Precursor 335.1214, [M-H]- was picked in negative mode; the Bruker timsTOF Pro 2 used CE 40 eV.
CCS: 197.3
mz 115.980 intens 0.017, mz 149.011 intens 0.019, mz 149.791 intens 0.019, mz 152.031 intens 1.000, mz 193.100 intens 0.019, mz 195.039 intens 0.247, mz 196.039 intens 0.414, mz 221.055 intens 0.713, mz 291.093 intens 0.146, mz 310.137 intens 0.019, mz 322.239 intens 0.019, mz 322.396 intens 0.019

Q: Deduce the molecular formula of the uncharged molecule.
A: C17H18F2N2O3
Q: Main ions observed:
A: 221.055 C11H7F2N2O-; 195.039 C9H5F2N2O-; 152.031 C8H4F2N-
Q: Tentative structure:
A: O=C(NC1CC(O)C12CCOCC2)c1cc2c(F)c(F)ccc2[nH]1
